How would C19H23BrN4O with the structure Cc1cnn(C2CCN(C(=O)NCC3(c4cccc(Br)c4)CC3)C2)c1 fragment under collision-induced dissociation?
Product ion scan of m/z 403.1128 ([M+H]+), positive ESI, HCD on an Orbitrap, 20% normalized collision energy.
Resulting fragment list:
178.097 | 1.00 (C9H12N3O+) / 152.118 | 0.17 (C8H14N3+) / 403.112 | 0.09 (C19H24BrN4O+) / 195.124 | 0.08 (C9H15N4O+)
